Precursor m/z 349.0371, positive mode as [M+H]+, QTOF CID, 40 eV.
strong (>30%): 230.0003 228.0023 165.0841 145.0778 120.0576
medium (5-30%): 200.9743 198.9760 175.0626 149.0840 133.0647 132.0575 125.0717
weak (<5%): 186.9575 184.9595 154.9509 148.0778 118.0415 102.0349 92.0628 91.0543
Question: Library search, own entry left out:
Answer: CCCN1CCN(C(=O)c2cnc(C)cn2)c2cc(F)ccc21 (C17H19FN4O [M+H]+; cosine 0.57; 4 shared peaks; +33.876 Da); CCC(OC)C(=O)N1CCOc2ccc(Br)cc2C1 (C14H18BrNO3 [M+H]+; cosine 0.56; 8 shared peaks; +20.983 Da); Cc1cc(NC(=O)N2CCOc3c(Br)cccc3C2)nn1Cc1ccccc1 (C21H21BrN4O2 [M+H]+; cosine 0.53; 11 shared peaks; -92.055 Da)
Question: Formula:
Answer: C13H15BrF2N2O2
Question: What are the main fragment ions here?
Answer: 228.0023 C9H11BrNO+; 165.0841 C6H11F2N2O+; 149.0840 C9H11NO+; 145.0778 C6H10FN2O+; 133.0647 C9H9O+
Question: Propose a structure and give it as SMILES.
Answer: CC(F)(F)CNC(=O)N1CCOc2cc(Br)ccc2C1
Question: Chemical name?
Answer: 8-bromo-N-(2,2-difluoropropyl)-2,3,4,5-tetrahydro-1,4-benzoxazepine-4-carboxamide
